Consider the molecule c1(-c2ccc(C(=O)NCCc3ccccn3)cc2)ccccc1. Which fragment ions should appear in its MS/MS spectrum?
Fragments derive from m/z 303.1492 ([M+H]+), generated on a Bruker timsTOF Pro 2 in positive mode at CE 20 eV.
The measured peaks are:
303.150 92 C20H19N2O+
285.138 2 C20H17N2+
198.092 6 C13H12NO+
181.066 97 C13H9O+
106.066 100 C7H8N+
CCS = 178.7
